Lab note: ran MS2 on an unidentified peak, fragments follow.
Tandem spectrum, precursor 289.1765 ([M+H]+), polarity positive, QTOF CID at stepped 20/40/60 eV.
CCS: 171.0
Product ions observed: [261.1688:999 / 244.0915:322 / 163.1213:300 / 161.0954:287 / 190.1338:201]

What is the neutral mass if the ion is [M+H]+? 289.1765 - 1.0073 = 288.1692 Da.
A 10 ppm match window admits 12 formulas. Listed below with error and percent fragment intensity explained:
C14H28N2S2 -0.6 ppm, 47%
C14H20N6O -2.2 ppm, 85%
C9H20F4N6 +2.3 ppm, 71%
C13H24N2O5 +2.4 ppm, 47%
C14H25FN2OS +7.2 ppm, 71%
Scoring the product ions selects C14H20N6O (mass error -2.2 ppm, RDBE 8).
How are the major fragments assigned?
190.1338 C11H16N3+, loss of C3H5N3O
163.1213 C10H15N2+, loss of C4H6N4O
These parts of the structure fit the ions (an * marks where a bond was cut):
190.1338 *C1CN(c2cc(CC)nc(CC)n2)C1
The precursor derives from {1-[1-(2,6-diethylpyrimidin-4-yl)azetidin-3-yl]-1H-1,2,3-triazol-4-yl}methanol (C14H20N6O), SMILES CCc1cc(N2CC(n3cc(CO)nn3)C2)nc(CC)n1.
